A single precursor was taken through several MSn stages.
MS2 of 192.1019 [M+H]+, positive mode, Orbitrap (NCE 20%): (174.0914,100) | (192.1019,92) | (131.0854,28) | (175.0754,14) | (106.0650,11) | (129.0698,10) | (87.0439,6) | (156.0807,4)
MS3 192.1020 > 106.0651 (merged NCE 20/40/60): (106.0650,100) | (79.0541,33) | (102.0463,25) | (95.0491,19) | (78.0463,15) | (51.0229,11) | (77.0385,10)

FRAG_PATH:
C11H14NO2+ -(C4H6O2)-> C7H8N+
Question: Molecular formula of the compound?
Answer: C11H13NO2
Question: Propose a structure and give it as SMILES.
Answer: O=C(O)C1CCNC1c1ccccc1
